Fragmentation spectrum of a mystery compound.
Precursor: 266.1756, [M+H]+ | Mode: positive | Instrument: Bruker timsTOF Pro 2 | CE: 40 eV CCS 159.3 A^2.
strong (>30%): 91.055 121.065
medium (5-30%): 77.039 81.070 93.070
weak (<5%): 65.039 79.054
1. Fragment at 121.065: C8H9O+
2. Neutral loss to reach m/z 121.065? C7H15NO2
3. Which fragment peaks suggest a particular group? 91.055 = benzyl/tropylium; 77.039 = phenyl
4. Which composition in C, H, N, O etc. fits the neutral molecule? C15H23NO3
5. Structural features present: alcohol, methoxy, secondary amine, benzene ring
6. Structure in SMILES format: C(CO)C1(NCc2ccccc2OC)CCOCC1
